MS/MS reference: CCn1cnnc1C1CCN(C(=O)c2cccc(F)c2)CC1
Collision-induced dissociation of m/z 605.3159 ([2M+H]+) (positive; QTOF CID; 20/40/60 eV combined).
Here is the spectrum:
strong (>30%): 303.1621
weak (<5%): 179.1304 98.0719
CCS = 237.9
